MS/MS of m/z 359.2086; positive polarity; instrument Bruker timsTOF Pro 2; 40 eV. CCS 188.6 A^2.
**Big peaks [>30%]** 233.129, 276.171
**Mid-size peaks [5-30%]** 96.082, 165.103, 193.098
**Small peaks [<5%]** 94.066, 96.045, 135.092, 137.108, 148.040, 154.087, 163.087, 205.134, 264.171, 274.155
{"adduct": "[M+H]+", "formula": "C19H26N4O3", "smiles": "c1(CN2CCC(c3ncc(C(=O)N4CCCCC4)o3)CC2)ncc(C)o1"}
